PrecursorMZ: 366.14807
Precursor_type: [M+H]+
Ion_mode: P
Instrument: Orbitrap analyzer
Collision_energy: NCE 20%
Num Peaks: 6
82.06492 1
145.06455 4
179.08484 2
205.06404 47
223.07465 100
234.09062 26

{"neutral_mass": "365.1409", "precursor_ion": "C17H24N3O4S+", "fragments": "234.09062 C8H16N3O3S+; 205.06404 C7H13N2O3S+; 145.06455 C10H9O+", "formula": "C17H23N3O4S", "rdbe": "8", "groups": "sulfonamide, urea, benzene ring, piperidine, furan", "smiles": "Cc1oc2ccccc2c1CNC(=O)N1CCC(CS(N)(=O)=O)CC1"}
